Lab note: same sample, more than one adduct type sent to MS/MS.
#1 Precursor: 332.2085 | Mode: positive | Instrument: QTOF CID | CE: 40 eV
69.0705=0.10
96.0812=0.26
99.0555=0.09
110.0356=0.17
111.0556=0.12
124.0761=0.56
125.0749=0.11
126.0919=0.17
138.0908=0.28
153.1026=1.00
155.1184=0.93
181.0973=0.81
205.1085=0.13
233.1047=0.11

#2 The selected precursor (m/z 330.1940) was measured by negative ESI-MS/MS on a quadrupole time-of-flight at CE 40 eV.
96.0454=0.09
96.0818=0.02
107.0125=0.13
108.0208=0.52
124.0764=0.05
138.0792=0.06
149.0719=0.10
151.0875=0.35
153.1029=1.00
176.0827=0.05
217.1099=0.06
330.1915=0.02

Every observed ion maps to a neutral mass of 331.2012 from 332.2085 as [M+H]+, 331.2013 from 330.1940 as [M-H]-.
Question: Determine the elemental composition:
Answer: C17H25N5O2
Question: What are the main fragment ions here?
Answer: from the [M+H]+ precursor, 181.0973 C9H13N2O2+; 155.1184 C8H15N2O+; 153.1026 C8H13N2O+; 138.0908 C8H12NO+; 124.0761 C7H10NO+
Question: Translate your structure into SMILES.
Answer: CC(C1CC1)n1cc(NC(=O)N2CCCC3C(=O)N(C)CC32)cn1
